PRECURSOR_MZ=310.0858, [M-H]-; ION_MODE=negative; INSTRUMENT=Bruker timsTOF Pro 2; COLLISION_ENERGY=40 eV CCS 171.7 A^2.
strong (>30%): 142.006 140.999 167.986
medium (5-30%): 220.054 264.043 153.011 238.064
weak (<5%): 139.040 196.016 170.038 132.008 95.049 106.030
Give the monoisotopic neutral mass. 311.0924
What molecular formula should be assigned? C15H18ClNO4
Elucidated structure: CCOc1cc(Cl)ccc1NC(=O)C1CCC(C(=O)O)C1
